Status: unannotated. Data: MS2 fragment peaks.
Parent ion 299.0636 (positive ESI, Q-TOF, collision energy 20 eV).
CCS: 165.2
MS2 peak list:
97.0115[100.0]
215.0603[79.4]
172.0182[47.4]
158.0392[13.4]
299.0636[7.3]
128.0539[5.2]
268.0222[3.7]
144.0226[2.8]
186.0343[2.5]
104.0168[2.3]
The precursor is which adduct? [M+H]+
Suggest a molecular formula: C11H14N4O2S2
Name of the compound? N-methyl-2-[(4-methyl-5-oxo-4,5-dihydro-1H-1,2,4-triazol-3-yl)sulfanyl]-N-[(thiophen-2-yl)methyl]acetamide
Translate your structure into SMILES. c1ccc(CN(C)C(=O)CSc2n[nH]c(=O)n2C)s1
